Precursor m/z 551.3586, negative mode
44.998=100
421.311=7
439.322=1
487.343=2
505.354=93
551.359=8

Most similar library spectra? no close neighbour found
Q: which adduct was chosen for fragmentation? [M+HCOO]-
Possible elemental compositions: C30H50O6 (-0.7 ppm), C25H51ClN4O4 (+1.0 ppm), C29H45F3N4 (+1.5 ppm), C27H42N10 (+2.0 ppm), C27H51FO7 (-2.9 ppm); 29 CHNOPSFCl formulas within 5 ppm
State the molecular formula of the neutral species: C30H50O6
Annotate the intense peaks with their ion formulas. 505.354 C30H49O6-; 421.311 C29H41O2-
Which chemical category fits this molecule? Prenol lipids
What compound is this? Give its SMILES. CC1(C)CC2C3=CCC4C5(C)CCC(O)C(C)(CO)C5CCC4(C)C3(C)CC(O)C2(CO)C(O)C1O
MS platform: Orbitrap ID-X
Which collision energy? NCE 30%
